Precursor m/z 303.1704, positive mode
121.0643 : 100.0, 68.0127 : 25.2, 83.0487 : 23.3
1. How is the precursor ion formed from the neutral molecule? [M+H]+
2. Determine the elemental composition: C17H22N2O3
3. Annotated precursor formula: C17H23N2O3+
4. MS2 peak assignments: 121.0643 C8H9O+, 83.0487 C5H7O+, 68.0127 C3H2NO+
5. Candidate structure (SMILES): COc1ccc(CC(=O)NNC2=CC(=O)CC(C)(C)C2)cc1
6. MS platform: Orbitrap ID-X
7. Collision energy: NCE 60
